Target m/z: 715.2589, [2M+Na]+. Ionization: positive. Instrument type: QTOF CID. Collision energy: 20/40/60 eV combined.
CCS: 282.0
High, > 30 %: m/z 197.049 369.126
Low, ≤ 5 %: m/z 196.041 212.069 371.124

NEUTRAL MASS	346.1351
FORMULA	C18H22N2O3S
FRAGMENTS	196.041 C7H11NNaO2S+
NAME	N-cyclopentyl-2-{[2-(4-methylphenyl)-1,3-oxazol-4-yl]methanesulfinyl}acetamide
SMILES	Cc1ccc(-c2nc(CS(=O)CC(=O)NC3CCCC3)co2)cc1
